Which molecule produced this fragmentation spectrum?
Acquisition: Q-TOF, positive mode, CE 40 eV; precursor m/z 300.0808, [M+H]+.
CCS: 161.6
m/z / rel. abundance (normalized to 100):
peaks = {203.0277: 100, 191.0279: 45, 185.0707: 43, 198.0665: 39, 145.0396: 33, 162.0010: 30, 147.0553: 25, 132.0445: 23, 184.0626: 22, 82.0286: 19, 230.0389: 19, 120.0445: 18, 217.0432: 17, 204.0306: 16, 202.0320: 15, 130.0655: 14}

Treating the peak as [M+H]+ leaves a neutral of 300.0808 - 1.0073 = 299.0735 Da.
We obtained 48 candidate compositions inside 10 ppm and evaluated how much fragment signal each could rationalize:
C12H14FN3O3S -1.6 ppm, 89%
C15H13N3O2S +2.3 ppm, 97%
C10H14ClN7S +5.1 ppm, 88%
C8H10FN9OS +7.4 ppm, 97%
Coverage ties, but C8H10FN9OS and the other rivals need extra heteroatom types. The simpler C15H13N3O2S is right (+2.3 ppm; RDBE 11).
Fragment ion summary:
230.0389 C11H8N3OS+, loss of C4H6O
203.0277 C10H7N2OS+, loss of C5H7NO
191.0279 C9H7N2OS+, loss of C6H7NO
185.0707 C11H9N2O+, loss of C4H5NOS
184.0626 C11H8N2O+, loss of C4H6NOS
162.0010 C8H4NOS+, loss of C7H10N2O
147.0553 C8H7N2O+, loss of C7H7NOS
145.0396 C8H5N2O+, loss of C7H9NOS
82.0286 C4H4NO+, loss of C11H10N2OS
Substructures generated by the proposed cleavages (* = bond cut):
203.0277 *CSc1nc2ccccc2c(=O)n1C*
185.0707 *c1nc2ccccc2c(=O)n1CC=C
184.0626 *c1nc2ccccc2c(=O)n1CC=C
147.0553 *c1nc2ccccc2c(=O)n1*
Our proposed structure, C=CCn1c(SCc2ccon2)nc2ccccc2c1=O, matches the formula C15H13N3O2S.
